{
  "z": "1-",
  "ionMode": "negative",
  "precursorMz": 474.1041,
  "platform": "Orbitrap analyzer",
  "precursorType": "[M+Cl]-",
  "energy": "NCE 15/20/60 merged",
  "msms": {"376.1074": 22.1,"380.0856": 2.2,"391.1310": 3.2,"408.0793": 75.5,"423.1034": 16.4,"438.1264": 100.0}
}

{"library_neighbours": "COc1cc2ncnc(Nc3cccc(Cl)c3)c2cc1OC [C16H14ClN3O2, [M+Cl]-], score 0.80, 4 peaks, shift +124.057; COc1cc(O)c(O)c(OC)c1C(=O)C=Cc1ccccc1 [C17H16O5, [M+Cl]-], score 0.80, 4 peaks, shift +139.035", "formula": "C26H21N3O2S", "smiles": "COc1ccc2cc(-c3nc(-c4ccc([S+](C)[O-])cc4)[nH]c3-c3ccncc3)ccc2c1"}
